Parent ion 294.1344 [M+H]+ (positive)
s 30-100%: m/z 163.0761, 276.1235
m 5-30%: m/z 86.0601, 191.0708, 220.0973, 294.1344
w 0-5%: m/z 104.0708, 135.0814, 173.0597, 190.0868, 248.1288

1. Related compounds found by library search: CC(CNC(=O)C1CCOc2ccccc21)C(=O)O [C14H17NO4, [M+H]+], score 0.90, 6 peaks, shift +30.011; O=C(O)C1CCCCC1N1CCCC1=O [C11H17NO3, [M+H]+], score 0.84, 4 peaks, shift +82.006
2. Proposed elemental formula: C15H19NO5
3. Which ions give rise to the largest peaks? 276.1235 C15H18NO4+, 220.0973 C12H14NO3+, 163.0761 C10H11O2+
4. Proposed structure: O=C(NCC(C)C(=O)O)C1COc2ccc(OC)cc2C1
5. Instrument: Bruker timsTOF Pro 2
6. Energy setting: 20 eV
7. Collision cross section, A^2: 166.1
